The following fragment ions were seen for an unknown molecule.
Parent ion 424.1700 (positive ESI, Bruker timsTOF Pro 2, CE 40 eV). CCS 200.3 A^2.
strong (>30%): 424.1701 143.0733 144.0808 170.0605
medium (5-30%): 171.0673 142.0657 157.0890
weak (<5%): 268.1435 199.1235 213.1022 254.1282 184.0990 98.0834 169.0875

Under [M+H]+, neutral M equals 424.1700 - 1.0073 = 423.1627 Da.
Of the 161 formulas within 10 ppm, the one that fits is C23H25N3O3S (+2.5 ppm, RDBE 13).
Breaking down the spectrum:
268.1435 C16H18N3O+, loss of C7H8O2S
170.0605 C11H8NO+, loss of C12H18N2O2S
144.0808 C10H10N+, loss of C13H16N2O3S
143.0733 C10H9N+, loss of C13H17N2O3S
142.0657 C10H8N+, loss of C13H18N2O3S
Best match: Cc1ccc(S(=O)(=O)N2CCCN(C(=O)c3cc(C)nc4ccccc34)CC2)cc1 [C23H25N3O3S]
